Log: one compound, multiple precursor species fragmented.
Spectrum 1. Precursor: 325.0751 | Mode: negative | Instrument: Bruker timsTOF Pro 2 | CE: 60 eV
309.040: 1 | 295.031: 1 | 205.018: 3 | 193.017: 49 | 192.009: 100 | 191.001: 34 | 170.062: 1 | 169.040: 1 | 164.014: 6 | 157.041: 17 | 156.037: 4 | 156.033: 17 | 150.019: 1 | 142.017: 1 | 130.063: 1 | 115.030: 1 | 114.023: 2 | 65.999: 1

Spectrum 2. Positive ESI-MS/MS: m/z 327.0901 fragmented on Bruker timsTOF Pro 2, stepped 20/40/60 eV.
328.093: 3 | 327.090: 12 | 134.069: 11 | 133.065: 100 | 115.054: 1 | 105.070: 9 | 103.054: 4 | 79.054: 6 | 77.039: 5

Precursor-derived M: 326.0824 from 325.0751 as [M-H]-, 326.0828 from 327.0901 as [M+H]+.
formula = C18H15ClN2O2
fragments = from the [M-H]- precursor, 193.017 C9H6ClN2O-, 191.001 C9H4ClN2O-, 157.041 C9H5N2O-, 156.033 C9H4N2O-
smiles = c1c(Cl)ccc2nc(CCc3ccc4c(c3)CCO4)[nH]c(=O)c12
